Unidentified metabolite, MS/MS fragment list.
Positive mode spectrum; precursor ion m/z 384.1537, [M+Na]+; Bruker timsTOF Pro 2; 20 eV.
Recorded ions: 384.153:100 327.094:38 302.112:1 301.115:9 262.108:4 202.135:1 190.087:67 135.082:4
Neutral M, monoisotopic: 361.1638
Fragment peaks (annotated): 327.094 C15H16N2NaO5+, 301.115 C14H18N2NaO4+, 262.108 C14H16NO4+, 190.087 C11H12NO2+, 135.082 C9H11O+
From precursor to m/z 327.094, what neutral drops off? C3H7N
Q: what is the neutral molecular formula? C18H23N3O5
Which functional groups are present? ester, amide, aniline nitrogen, urea, benzene ring, morpholine
Best-matching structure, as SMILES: c1cc(C(=O)OC(C)C(=O)NC(=O)NC2CC2)ccc1N1CCOCC1
